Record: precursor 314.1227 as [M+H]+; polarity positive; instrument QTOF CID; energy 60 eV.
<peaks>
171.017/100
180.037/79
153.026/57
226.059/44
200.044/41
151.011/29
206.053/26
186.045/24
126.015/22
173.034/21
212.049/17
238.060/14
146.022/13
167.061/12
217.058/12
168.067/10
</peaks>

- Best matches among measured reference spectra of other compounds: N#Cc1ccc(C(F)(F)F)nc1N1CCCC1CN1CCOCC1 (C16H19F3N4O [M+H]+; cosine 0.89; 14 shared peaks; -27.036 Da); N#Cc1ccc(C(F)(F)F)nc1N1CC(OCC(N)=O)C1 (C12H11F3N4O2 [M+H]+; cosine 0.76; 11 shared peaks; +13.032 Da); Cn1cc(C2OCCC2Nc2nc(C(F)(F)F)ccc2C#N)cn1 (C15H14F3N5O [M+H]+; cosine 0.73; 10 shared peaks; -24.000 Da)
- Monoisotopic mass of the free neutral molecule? 313.1150
- Suggest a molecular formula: C13H14F3N5O
- Canonical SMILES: N#Cc1ccc(C(F)(F)F)nc1NC1CCCN(C(N)=O)C1
- Can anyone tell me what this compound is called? 3-{[3-cyano-6-(trifluoromethyl)pyridin-2-yl]amino}piperidine-1-carboxamide
